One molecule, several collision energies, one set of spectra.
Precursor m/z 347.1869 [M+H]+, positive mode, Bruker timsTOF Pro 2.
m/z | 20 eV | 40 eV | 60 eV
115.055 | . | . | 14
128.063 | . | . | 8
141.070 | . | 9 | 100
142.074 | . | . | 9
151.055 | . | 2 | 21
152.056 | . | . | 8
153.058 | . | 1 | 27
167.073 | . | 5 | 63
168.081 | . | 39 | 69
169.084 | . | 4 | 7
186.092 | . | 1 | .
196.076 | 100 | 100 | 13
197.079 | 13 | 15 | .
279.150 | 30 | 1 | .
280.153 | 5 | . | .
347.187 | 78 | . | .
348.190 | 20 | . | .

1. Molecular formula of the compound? C21H22N4O
2. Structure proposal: Cc1nc(-c2ccccc2)ccc1C(=O)N1CCCC(n2ccnc2)C1
